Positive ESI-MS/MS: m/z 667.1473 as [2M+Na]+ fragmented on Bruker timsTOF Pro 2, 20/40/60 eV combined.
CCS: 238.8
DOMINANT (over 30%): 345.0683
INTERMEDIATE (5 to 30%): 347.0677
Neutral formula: C15H15FN2O3S.
